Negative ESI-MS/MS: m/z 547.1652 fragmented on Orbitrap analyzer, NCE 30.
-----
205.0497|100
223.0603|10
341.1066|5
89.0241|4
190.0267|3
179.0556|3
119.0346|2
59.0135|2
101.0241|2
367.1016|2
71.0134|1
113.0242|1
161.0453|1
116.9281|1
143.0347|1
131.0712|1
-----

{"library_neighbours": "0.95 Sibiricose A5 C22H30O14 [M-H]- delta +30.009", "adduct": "[M-H]-", "formula": "C23H32O15", "name": "Sibiricose A6", "smiles": "COc1cc(C=CC(=O)OC2C(O)C(CO)OC2(CO)OC2OC(CO)C(O)C(O)C2O)cc(OC)c1O", "reported_from": "Polygala tenuifolia, Polygala sibirica, Asemeia floribunda and others"}
